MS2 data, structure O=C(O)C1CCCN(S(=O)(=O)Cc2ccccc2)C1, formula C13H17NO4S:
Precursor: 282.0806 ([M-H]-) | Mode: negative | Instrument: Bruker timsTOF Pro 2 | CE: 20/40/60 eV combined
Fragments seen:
dominant, > 30 %	238.0904,128.0719,282.0805
intermediate, 5–30 %	91.9806,147.0363
minor, ≤ 5 %	63.9619,170.0280
Collision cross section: 158.9
